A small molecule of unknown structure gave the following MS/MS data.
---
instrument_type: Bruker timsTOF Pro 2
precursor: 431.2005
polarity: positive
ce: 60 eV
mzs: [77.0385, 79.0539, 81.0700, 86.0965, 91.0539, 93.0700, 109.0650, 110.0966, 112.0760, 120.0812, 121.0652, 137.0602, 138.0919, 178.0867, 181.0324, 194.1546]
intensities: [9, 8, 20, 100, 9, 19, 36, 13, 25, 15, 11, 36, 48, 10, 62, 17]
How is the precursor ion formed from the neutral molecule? [M+H]+. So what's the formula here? C23H30N2O4S. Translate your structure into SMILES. O=C(CSc1ccc2c(c1)OCCO2)N1CCC2(CC1)CC2C(=O)N1CCCCC1.
